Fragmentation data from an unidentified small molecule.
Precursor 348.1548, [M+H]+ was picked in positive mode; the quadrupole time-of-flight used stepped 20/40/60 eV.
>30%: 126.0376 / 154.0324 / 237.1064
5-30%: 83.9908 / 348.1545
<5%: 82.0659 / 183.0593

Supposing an [M+H]+ ion, M works out to 348.1548 - 1.0073 = 347.1475 Da.
My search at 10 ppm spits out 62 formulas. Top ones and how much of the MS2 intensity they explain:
C14H25ClF3NO3 +0.1 ppm, 100%
C12H21F4N3O4 +2.0 ppm, 100%
C18H22FN3OS +2.2 ppm, 100%
C10H21N9O3S -3.7 ppm, 100%
C15H20F3N3O3 +5.3 ppm, 100%
Candidates C18H22FN3OS and C12H21F4N3O4 share identical fragment coverage; final call C18H22FN3OS (+2.2 ppm, RDBE 9).
Interpreting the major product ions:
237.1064 C12H17N2OS+, loss of C6H6FN
154.0324 C7H8NOS+, loss of C11H15FN2
126.0376 C6H8NS+, loss of C12H15FN2O
83.9908 C3H2NS+, loss of C15H21FN2O
Fragments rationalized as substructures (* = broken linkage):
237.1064 *C1CCN(C(=O)c2cnc(CCC)s2)CC1
154.0324 *C(=O)c1cnc(CCC)s1
126.0376 *c1cnc(CCC)s1
83.9908 *c1cnc(*)s1
We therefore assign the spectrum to CCCc1ncc(C(=O)N2CCC(Nc3ccc(F)cc3)CC2)s1, a compound of formula C18H22FN3OS.
